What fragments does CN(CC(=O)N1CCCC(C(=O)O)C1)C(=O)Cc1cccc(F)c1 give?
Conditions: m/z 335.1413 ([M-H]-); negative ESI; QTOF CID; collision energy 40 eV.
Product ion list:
155.119  100 <C8H15N2O->, 128.072  57 <C6H10NO2->, 199.110  42, 87.057  15 <C3H7N2O->, 109.046  8 <C7H6F->, 135.025  6 <C8H4FO->
CCS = 177.5
